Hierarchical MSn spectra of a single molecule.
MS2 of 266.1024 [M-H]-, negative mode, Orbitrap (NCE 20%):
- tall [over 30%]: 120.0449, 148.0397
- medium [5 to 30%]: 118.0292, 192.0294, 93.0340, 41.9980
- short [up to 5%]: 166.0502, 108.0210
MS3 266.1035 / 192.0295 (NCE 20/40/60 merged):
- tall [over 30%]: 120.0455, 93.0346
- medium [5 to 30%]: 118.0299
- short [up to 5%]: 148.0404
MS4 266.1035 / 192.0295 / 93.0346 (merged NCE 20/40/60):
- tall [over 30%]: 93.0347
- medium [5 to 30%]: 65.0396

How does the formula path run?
C13H16NO5-, minus C4H10O gives C9H6NO4-, minus C3HNO3 gives C6H5O-
Neutral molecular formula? C13H17NO5
Resolved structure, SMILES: c1cc(C(NC(=O)OC(C)(C)C)C(=O)O)ccc1O
